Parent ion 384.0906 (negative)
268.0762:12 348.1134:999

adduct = [M+Cl]-
neutral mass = 349.1209
formula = C15H19N5O3S
fragments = 348.1134 C15H18N5O3S-
rdbe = 9
smiles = CC(C)(O)CNS(=O)(=O)c1ccc(C#N)cc1NCc1ccn[nH]1
instrument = Orbitrap ID-X
collision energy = NCE 15%
